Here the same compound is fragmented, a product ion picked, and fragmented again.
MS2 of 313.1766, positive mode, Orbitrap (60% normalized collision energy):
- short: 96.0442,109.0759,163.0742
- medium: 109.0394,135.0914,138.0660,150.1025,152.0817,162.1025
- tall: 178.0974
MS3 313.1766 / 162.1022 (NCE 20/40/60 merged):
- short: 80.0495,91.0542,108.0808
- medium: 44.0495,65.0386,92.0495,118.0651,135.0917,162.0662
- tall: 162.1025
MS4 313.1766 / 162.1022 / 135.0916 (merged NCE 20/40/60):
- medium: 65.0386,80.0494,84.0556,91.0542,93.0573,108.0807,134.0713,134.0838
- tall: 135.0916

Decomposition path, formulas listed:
C16H21N6O+, minus C7H9N3O gives C9H12N3+, minus CHN gives C8H11N2+
- Determine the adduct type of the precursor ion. [M+H]+
- Formula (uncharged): C16H20N6O
- Annotation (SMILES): COc1ccnc(N2CCN(c3cc(C4CC4)ncn3)CC2)n1
